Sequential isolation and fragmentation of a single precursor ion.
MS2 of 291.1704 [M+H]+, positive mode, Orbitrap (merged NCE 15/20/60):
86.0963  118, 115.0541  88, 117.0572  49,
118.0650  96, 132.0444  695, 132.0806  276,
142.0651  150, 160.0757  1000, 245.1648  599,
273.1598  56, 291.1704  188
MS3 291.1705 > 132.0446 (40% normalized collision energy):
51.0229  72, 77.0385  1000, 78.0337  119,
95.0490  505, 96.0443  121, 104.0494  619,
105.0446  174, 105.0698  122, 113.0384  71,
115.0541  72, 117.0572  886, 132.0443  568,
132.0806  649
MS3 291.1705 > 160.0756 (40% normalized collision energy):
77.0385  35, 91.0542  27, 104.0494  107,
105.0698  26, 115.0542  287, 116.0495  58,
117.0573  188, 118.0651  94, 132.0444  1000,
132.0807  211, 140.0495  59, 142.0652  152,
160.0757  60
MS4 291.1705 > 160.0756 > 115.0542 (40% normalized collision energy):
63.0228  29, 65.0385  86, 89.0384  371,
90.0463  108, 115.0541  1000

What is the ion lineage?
C16H23N2O3+ -(C8H17NO2)-> C8H6NO+
C16H23N2O3+ -(C6H13NO2)-> C10H10NO+ -(CH3NO)-> C9H7+
formula	C16H22N2O3
smiles	CCC(C)C(NC(=O)N1CCCc2ccccc21)C(=O)O
